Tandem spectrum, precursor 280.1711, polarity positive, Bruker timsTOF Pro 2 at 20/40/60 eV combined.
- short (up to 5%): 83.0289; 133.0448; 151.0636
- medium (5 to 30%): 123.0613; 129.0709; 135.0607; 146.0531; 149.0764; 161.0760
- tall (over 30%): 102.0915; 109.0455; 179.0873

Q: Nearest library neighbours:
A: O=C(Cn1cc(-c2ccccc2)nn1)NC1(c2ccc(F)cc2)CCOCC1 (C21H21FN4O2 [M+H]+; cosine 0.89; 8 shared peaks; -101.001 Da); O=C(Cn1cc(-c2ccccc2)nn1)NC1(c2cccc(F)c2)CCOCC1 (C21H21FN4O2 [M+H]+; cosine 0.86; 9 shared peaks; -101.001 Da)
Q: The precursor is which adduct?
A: [M+H]+
Q: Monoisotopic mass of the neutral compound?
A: 279.1635
Q: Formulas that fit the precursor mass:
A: C9H22FN7S (-1.1 ppm), C16H22FNO2 (+1.3 ppm), C11H23ClFN5 (+4.4 ppm), C19H21NO (+5.4 ppm); 9 CHNOPSFCl formulas within 10 ppm
Q: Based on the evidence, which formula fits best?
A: C16H22FNO2
Q: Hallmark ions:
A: 109.0455 = fluorobenzyl
Q: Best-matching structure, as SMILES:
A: c1(F)cccc(C2(NC(=O)CC(C)C)CCOCC2)c1
